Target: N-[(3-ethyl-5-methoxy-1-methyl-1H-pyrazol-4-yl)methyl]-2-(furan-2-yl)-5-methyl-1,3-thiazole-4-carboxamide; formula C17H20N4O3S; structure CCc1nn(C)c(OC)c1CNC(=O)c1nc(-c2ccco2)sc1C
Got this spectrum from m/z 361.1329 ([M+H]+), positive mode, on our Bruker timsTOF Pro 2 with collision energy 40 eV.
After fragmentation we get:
68.050	24
123.056	44	C6H7N2O+
137.071	35	C7H9N2O+
138.079	214	C7H10N2O+
141.103	155	C7H13N2O+
153.103	999	C8H13N2O+
164.017	35	C8H6NOS+
192.012	167	C9H6NO2S+
